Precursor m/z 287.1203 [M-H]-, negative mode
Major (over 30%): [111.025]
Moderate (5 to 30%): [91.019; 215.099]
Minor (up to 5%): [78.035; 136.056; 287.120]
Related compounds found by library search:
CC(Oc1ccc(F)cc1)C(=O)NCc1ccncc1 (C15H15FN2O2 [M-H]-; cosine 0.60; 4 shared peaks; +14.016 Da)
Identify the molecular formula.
C16H17FN2O2
Precursor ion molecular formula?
C16H16FN2O2-
Can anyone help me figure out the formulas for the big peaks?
215.099 C13H12FN2-; 111.025 C6H4FO-; 91.019 C6H3O-
Output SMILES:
O(c1cccc(F)c1)C(C)C(=O)NC(C)c1ccncc1
Instrument:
Bruker timsTOF Pro 2
CE:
20/40/60 eV combined
Collision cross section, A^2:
167.1
